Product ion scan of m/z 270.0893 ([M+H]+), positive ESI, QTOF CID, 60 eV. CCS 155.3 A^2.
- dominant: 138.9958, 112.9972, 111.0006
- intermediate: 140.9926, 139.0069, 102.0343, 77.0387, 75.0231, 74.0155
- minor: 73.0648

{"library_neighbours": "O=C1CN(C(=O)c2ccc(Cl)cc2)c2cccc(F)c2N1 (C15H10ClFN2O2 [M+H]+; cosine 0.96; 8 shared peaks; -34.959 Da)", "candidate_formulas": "C13H16ClNO3 (+0.6 ppm), C8H13F2N3O5 (-1.1 ppm), C6H16ClN7OS (-2.0 ppm), C19H11NO (-7.6 ppm), C11H15ClF3NO (+9.7 ppm); 24 CHNOPSFCl formulas within 10 ppm", "formula": "C13H16ClNO3", "fragments": "138.9958 C7H4ClO+; 111.0006 C6H4Cl+; 75.0231 C6H3+", "diagnostic_ions": "77.0387 = phenyl", "smiles": "CCC(C)(CC(=O)O)NC(=O)c1ccccc1Cl"}
